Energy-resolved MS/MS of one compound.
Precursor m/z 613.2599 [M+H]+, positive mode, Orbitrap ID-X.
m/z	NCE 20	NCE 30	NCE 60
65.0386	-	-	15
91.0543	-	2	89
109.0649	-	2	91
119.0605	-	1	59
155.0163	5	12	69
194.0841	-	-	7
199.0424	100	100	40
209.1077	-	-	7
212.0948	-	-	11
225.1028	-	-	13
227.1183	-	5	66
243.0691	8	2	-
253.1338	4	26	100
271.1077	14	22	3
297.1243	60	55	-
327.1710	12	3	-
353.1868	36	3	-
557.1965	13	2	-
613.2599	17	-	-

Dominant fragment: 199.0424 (C9H11O3S+) at low energy, 253.1338 (C16H17N2O+) at high energy.
Which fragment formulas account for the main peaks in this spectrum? 557.1965 C28H33N2O8S+, 353.1868 C21H25N2O3+, 327.1710 C19H23N2O3+, 297.1243 C17H17N2O3+, 271.1077 C15H15N2O3+, 253.1338 C16H17N2O+, 227.1183 C14H15N2O+, 225.1028 C14H13N2O+. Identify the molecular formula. C32H40N2O8S. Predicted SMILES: Cc1ccc(S(=O)(=O)OCCOCCOCCOc2ccc(C=Cc3ccc(N(C)C(=O)OC(C)(C)C)cc3)cn2)cc1.
